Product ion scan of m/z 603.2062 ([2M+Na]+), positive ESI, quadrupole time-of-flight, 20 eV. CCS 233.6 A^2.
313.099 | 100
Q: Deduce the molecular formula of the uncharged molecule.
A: C15H18N2O2S
Q: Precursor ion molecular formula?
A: C30H36N4NaO4S2+
